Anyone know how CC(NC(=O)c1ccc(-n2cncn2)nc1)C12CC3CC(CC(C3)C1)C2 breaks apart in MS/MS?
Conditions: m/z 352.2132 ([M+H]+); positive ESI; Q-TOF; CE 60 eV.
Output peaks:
78.034|134 C5H4N+; 120.056|66; 121.040|226 C6H5N2O+; 146.035|101; 148.051|72
163.062|999; 178.160|170 C12H20N+; 325.204|394
